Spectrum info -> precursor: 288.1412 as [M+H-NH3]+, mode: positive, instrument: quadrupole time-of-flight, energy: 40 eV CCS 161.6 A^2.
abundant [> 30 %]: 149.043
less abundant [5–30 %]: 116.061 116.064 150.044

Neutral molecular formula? C17H24N2OS. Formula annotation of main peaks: 149.043 C9H9S+, 116.061 C9H8+. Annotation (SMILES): NCCC1CCCCN1C(=O)C1CCSc2ccccc21.
